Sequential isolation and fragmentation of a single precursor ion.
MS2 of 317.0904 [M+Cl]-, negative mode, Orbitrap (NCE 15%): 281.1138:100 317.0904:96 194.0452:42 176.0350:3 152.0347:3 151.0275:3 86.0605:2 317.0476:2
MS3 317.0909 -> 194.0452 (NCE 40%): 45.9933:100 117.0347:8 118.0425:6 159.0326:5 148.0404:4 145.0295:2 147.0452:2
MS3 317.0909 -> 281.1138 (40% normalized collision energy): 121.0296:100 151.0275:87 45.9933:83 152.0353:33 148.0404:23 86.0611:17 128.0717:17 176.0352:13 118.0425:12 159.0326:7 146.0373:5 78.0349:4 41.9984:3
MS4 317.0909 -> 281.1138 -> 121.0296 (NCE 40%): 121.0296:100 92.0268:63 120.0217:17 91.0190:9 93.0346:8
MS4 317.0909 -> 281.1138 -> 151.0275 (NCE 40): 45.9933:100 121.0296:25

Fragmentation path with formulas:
C13H18ClN2O5- -(C4H10ClNO)-> C9H8NO4-
C13H18ClN2O5- -(ClH)-> C13H17N2O5- -(C6H12N2O3)-> C7H5O2-
C13H18ClN2O5- -(ClH)-> C13H17N2O5- -(C6H12NO2)-> C7H5NO3-
1. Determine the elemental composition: C13H18N2O5
2. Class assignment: Benzene and substituted derivatives
3. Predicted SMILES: CC(C)C(=O)NC(CO)C(O)c1ccc([N+](=O)[O-])cc1
4. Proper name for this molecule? Corynecin III
